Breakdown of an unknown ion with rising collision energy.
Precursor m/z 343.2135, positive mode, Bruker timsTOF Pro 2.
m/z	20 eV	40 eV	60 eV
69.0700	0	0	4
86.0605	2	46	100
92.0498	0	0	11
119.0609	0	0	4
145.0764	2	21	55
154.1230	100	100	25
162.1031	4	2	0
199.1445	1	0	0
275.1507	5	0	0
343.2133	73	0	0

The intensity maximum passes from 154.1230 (C9H16NO+) at low energy to 86.0605 (C4H8NO+) at high energy.
Q: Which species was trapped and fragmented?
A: [M+H]+
Q: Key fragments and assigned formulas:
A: 154.1230 C9H16NO+; 145.0764 C9H9N2+; 92.0498 C6H6N+; 86.0605 C4H8NO+
Q: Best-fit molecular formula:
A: C19H26N4O2
Q: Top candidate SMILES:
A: N(C(=O)C1COCCN1C1CCCC1)C(C)c1nc2ccccc2[nH]1
